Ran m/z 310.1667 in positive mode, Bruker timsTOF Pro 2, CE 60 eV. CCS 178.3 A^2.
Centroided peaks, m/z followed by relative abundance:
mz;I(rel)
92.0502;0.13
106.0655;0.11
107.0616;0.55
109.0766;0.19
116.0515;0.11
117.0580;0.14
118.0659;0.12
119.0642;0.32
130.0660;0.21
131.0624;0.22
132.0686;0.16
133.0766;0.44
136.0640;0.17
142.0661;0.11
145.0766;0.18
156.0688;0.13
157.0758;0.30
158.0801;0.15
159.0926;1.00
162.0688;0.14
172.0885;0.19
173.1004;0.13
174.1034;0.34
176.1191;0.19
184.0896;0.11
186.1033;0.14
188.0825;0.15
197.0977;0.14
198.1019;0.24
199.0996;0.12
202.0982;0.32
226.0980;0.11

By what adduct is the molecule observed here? [M+H]+. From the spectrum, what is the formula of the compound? C17H19N5O. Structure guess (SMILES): Cc1nc(O)c2c(n1)CN(c1nc(C3CC3)nc3c1CCC3)C2.
